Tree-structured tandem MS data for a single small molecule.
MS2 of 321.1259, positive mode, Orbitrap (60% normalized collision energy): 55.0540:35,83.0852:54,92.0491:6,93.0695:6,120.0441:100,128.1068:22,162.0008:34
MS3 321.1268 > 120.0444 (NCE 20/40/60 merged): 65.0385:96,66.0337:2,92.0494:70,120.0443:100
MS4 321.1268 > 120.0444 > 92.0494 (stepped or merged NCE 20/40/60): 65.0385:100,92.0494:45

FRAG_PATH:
C16H21N2O3S+ -(C9H15NO2S)-> C7H6NO+ -(CO)-> C6H6N+
ADDUCT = [M+H]+
FORMULA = C16H20N2O3S
SMILES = COC(=O)c1ccccc1NC(=S)NC(=O)C1CCCCC1
